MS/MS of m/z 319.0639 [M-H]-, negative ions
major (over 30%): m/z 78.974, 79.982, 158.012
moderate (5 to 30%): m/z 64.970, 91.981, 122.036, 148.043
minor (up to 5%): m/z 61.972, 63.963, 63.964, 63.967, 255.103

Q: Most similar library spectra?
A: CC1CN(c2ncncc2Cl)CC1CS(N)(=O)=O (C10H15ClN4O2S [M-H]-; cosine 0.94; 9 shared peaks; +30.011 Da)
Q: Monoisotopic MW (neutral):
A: 320.0710
Q: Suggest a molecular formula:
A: C11H17ClN4O3S
Q: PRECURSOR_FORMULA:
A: C11H16ClN4O3S-
Q: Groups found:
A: methoxy, sulfonamide, pyrrolidine, pyrimidine, aryl chloride
Q: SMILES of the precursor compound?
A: COc1ncc(Cl)c(N2CC(C)C(CS(N)(=O)=O)C2)n1
Q: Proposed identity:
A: rac-[(3R,4R)-1-(5-chloro-2-methoxypyrimidin-4-yl)-4-methylpyrrolidin-3-yl]methanesulfonamide
Q: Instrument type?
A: Bruker timsTOF Pro 2
Q: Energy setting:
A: 40 eV
Q: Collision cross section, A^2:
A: 175.1
